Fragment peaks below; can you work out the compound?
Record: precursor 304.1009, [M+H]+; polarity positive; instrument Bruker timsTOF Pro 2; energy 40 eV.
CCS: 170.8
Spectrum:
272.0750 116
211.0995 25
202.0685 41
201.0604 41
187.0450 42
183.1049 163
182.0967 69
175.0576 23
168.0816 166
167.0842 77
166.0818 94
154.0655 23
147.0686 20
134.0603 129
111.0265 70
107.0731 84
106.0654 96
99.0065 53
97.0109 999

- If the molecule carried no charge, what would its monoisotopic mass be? 303.0929
- Give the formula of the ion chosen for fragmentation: C16H18NO3S+
- Identify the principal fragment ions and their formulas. 272.0750 C15H14NO2S+, 202.0685 C12H12NS+, 134.0603 C8H8NO+, 111.0265 C6H7S+, 107.0731 C7H9N+, 106.0654 C7H8N+, 97.0109 C5H5S+
- Annotation, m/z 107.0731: C7H9N+
- So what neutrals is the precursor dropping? CH4O (methanol) to 272.0750
- Write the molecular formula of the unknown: C16H17NO3S
- Ring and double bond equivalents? 9
- Groups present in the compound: ester; amide; methoxy; benzene ring; thiophene
- Structure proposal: COC(=O)c1ccc(C)c(NC(=O)CCc2cccs2)c1
- Chemical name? methyl 4-methyl-3-[3-(thiophen-2-yl)propanamido]benzoate
